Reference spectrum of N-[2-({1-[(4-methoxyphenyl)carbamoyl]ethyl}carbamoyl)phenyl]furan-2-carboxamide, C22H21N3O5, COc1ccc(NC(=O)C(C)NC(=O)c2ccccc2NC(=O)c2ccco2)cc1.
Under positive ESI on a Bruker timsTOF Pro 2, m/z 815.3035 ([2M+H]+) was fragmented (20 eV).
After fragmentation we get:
peaks = [
    (195.111, 0.24),
    (195.115, 0.11),
    (214.050, 0.06),
    (285.086, 0.69),
    (408.156, 1.00)
]
Ion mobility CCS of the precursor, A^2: 267.2
